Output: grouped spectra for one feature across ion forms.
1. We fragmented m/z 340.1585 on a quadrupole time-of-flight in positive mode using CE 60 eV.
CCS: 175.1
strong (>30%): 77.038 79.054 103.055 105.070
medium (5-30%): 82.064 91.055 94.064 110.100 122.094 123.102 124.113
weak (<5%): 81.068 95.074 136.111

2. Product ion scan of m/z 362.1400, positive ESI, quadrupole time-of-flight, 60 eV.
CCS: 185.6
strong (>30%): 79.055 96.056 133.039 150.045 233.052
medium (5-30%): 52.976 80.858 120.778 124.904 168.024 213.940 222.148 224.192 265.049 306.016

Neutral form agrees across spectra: 339.1512 from 340.1585 as [M+H]+, 339.1508 from 362.1400 as [M+Na]+.
Formula	C17H25NO4S
Fragments	from the [M+Na]+ precursor, 233.052 C12H11NO2S+; 96.056 C4H9NaO+; 79.055 C6H7+
Smiles	CCc1cccc(S(=O)(=O)N2CCCC2C2COCCC2O)c1
